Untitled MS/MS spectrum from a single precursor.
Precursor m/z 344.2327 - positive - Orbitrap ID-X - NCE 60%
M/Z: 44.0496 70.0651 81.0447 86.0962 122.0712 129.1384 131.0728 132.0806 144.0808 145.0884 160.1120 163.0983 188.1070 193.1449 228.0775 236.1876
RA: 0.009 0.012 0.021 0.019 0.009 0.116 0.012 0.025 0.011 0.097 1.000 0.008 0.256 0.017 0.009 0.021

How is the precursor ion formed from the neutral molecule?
[M+H]+
Anyone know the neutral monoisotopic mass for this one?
343.2260
Elemental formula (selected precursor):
C20H30N3O2+
Can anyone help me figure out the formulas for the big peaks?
188.1070 C12H14NO+; 160.1120 C11H14N+; 145.0884 C10H11N+; 129.1384 C7H17N2+
State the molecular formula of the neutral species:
C20H29N3O2
DBE:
8
Annotated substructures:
amide, lactam, tertiary amine, benzene ring, piperazine
Can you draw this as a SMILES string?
CCCN1CCN(C(=O)CN2C(=O)C(C)(C)c3cc(C)ccc32)CC1
What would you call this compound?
3,3,5-TRIMETHYL-1-[2-OXO-2-(4-PROPYLPIPERAZIN-1-YL)ETHYL]-2,3-DIHYDRO-1H-INDOL-2-ONE
